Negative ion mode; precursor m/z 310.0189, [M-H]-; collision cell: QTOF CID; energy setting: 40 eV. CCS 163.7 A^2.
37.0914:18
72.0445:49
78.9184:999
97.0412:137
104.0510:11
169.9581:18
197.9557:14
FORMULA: C12H14BrN3O2
FRAGMENTS: 97.0412 C4H5N2O-; 78.9184 Br-
DIAGNOSTIC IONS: 78.9184 = bromide
GROUPS: alcohol; aniline nitrogen; benzene ring; aryl bromide
SMILES: CCc1nnc(CNc2cc(Br)ccc2CO)o1
